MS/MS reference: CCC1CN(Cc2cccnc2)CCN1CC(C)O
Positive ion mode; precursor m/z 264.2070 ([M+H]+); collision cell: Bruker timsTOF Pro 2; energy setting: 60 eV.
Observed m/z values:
major (over 30%): 92.0499	98.0841 | moderate (5 to 30%): 65.0391	70.0661	72.0816	83.0611	84.0687	84.0815	94.0656	97.0763	98.0971	127.1233
